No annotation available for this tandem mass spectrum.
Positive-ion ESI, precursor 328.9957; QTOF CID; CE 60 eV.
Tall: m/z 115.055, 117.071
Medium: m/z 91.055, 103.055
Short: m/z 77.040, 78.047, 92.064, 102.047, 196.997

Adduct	[M+H]+
Neutral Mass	327.9881
Precursor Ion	C12H14BrN2O2S+
Fragments	117.071 C9H9+; 115.055 C9H7+
Formula	C12H13BrN2O2S
Rdbe	7
Groups	benzene ring, pyrazole, aryl bromide
Smiles	O=S(=O)(c1c(C)cc(C)c(Br)c1C)n1cccn1
